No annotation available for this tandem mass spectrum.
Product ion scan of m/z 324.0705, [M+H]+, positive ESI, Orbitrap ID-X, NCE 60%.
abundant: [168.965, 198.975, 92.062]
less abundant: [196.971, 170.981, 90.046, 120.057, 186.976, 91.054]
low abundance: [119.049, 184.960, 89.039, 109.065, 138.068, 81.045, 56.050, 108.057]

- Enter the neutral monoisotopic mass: 323.0633
- The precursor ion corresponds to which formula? C14H19BrN3O+
- What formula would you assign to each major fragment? 198.975 C8H8BrO+; 170.981 C7H8Br+; 168.965 C7H6Br+; 92.062 C7H8+; 90.046 C7H6+
- Assign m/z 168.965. C7H6Br+
- What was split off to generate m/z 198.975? C6H11N3
- Anything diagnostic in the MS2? 91.054 = benzyl/tropylium
- Molecular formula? C14H18BrN3O
- What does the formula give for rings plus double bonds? 7
- Contained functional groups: methoxy, secondary amine, benzene ring, imidazole, aryl bromide
- Top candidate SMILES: COc1ccc(Br)cc1CNCCCn1ccnc1
